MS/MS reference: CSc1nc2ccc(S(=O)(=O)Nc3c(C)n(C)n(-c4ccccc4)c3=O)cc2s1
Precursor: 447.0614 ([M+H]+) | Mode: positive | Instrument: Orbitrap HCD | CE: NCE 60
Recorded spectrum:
Tall (30-100%) at m/z 83.0600 84.0678.
Medium (5-30%) at m/z 42.0336 56.0492 57.0570 202.0975.
